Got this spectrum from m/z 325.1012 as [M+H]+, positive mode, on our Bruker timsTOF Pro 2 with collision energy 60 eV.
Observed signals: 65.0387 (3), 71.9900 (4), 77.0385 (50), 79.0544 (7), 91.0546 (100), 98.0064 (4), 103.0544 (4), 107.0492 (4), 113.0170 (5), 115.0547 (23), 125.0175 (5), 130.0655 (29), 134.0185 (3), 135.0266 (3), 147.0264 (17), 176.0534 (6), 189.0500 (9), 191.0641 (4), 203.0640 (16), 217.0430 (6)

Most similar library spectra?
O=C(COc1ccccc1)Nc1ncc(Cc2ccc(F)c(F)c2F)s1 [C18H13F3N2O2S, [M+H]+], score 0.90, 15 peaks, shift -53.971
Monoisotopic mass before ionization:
324.0932
Empirical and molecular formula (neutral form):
C18H16N2O2S
What's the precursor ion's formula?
C18H17N2O2S+
Assigned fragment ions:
203.0640 C11H11N2S+; 189.0500 C10H9N2S+; 91.0546 C7H7+; 79.0544 C6H7+; 77.0385 C6H5+
Deduced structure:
c1ccccc1Cc1cnc(NC(=O)COc2ccccc2)s1
